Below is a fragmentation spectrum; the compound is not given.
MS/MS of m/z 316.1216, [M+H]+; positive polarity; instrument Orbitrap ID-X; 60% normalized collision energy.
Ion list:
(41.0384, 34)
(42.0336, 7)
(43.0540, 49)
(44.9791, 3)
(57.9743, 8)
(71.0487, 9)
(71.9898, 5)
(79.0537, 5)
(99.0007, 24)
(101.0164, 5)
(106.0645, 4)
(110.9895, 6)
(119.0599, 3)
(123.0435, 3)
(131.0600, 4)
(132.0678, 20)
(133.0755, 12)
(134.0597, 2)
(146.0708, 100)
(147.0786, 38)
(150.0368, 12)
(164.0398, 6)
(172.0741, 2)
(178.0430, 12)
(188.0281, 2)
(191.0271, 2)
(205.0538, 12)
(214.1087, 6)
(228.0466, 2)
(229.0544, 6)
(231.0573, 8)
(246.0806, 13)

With [M+H]+ as the ion type, we get M = 316.1216 - 1.0073 = 315.1143.
Q: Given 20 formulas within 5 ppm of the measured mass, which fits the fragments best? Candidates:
C12H15F2N5O3 +0.1 ppm, 81%
C13H19FN3O3P -1.5 ppm, 74%
C14H19ClFN3O2 -2.1 ppm, 79%
C15H17N5OS -3.4 ppm, 93%
C7H19ClFN9S -4.3 ppm, 85%
C15H17N5OS (-3.4 ppm, RDBE 10) gives the best fit to the product ions.
Fragment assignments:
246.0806 C11H12N5S+, loss of C4H6O
229.0544 C11H9N4S+, loss of C4H9NO
106.0645 C7H8N+, loss of C8H10N4OS
71.0487 C4H7O+, loss of C11H11N5S
43.0540 C3H7+, loss of C12H11N5OS
42.0336 C2H4N+, loss of C13H14N4OS
41.0384 C3H5+, loss of C12H13N5OS
Our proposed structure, Cc1cc(-c2nn3c(C)nnc3s2)ccc1NC(=O)C(C)C, matches the formula C15H17N5OS.
